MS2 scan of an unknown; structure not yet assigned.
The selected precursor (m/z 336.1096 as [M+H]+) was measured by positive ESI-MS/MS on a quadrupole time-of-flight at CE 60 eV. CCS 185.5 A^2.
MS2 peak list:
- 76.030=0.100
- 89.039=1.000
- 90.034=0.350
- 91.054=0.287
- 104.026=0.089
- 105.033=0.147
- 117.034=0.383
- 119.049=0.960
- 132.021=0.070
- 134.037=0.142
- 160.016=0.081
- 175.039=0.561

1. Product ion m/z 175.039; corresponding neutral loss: C7H7N5
2. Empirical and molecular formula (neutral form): C17H13N5O3
3. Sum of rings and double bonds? 14
4. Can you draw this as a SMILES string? COc1cccc2cc(C(=O)Nc3cccc(-c4nnn[nH]4)c3)oc12
5. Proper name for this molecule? 7-methoxy-N-[3-(1H-1,2,3,4-tetrazol-5-yl)phenyl]-1-benzofuran-2-carboxamide
